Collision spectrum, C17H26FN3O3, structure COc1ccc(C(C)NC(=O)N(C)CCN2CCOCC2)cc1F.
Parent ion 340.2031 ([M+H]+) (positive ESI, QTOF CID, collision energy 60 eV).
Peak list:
[138.049, 999]; [153.072, 949] C9H10FO+; [103.055, 557]; [114.092, 557] C6H12NO+; [101.072, 493] C4H9N2O+; [109.046, 274] C7H6F+; [77.039, 224] C6H5+; [121.046, 180] C8H6F+; [101.039, 126]; [110.053, 125]; [118.042, 125]; [137.040, 102] C8H6FO+; [123.061, 94] C8H8F+; [122.053, 91] C8H7F+; [70.066, 82] C4H8N+; [105.071, 79]; [133.066, 79]; [125.041, 76] C7H6FO+; [97.045, 61] C6H6F+; [91.055, 56]
CCS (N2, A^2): 176.2
